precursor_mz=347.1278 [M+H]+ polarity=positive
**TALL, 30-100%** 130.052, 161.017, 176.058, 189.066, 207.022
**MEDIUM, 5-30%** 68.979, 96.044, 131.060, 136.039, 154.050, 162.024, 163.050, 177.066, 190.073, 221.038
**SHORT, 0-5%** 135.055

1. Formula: C15H18N6O2S
2. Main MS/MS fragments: 207.022 C9H7N2O2S+; 189.066 C10H9N2O2+; 176.058 C9H8N2O2+; 163.050 C8H7N2O2+; 162.024 C8H6N2S+; 161.017 C8H5N2S+; 131.060 C8H7N2+; 130.052 C8H6N2+
3. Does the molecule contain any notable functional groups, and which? ester, methoxy, thioether, pyridine, imidazole
4. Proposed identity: methyl 2-{[(1-tert-butyl-1H-1,2,3,4-tetrazol-5-yl)sulfanyl]methyl}imidazo[1,2-a]pyridine-8-carboxylate
5. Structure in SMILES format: COC(=O)c1cccn2cc(CSc3nnnn3C(C)(C)C)nc12
6. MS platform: Orbitrap ID-X
7. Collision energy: 60% (normalized)
